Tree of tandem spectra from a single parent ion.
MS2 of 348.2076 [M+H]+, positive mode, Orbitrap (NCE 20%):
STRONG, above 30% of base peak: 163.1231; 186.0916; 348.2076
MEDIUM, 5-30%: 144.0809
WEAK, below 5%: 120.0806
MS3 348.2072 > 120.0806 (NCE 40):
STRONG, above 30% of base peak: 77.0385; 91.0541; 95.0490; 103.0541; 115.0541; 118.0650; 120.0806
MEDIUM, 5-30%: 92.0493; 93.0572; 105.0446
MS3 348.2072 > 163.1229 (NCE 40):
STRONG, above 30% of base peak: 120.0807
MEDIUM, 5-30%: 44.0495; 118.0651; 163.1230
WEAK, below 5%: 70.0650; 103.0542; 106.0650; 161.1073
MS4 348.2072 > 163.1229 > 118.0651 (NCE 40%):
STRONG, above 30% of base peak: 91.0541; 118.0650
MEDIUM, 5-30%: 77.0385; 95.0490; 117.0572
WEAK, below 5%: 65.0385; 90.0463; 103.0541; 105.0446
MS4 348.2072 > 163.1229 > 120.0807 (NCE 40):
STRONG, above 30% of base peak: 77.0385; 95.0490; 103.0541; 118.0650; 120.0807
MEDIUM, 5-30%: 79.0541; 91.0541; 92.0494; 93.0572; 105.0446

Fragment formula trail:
C22H26N3O+ -(C14H16N2O)-> C8H10N+
C22H26N3O+ -(C12H11NO)-> C10H15N2+ -(C2H7N)-> C8H8N+
C22H26N3O+ -(C12H11NO)-> C10H15N2+ -(C2H5N)-> C8H10N+
FORMULA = C22H25N3O
SMILES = c12ccn(C)c1ccc(CCC(=O)N1CCN(c3ccccc3)CC1)c2
NAME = 3-(1-METHYL-1H-INDOL-5-YL)-1-(4-PHENYLPIPERAZIN-1-YL)PROPAN-1-ONE
